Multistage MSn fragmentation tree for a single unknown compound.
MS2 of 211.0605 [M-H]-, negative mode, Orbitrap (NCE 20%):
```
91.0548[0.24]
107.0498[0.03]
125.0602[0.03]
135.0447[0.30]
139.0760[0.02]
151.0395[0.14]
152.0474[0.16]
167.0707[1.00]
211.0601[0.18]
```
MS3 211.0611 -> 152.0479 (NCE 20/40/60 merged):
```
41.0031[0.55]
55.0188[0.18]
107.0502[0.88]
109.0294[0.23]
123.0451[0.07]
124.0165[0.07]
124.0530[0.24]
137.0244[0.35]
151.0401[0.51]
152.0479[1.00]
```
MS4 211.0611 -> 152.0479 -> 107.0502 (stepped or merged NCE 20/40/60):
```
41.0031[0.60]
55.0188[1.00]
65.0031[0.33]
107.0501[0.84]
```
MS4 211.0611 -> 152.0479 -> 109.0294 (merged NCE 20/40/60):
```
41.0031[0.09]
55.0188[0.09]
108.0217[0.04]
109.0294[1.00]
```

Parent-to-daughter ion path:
C10H11O5- -(C2H3O2)-> C8H8O3- -(CHO2)-> C7H7O-
C10H11O5- -(C2H3O2)-> C8H8O3- -(C2H3O)-> C6H5O2-
Q: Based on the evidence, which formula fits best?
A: C10H12O5
Q: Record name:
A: 3-(4-methoxy-6-oxopyran-2-yl)butanoic acid
Q: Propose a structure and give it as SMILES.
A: COc1cc(C(C)CC(=O)O)oc(=O)c1
